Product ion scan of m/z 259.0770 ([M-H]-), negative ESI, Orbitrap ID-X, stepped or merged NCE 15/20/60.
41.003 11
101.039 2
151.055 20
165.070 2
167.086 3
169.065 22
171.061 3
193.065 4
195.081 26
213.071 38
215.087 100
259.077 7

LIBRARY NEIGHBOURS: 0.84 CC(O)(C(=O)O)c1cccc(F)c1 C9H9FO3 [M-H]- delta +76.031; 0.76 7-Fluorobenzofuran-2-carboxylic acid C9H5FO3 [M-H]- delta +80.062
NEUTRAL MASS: 260.0849
CANDIDATE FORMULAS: C9H14FN4O2P (+1.7 ppm), C15H13FO3 (-2.3 ppm), C10H13F5O2 (+2.7 ppm), C7H15ClF2N4O2 (-3.4 ppm); 14 CHNOPSFCl formulas within 5 ppm
FORMULA: C15H13FO3
FRAGMENTS: 215.087 C14H12FO-, 213.071 C14H10FO-, 195.081 C14H11O-, 151.055 C12H7-, 41.003 C2HO-
SMILES: CC(O)(C(=O)O)c1ccc(-c2ccccc2)c(F)c1
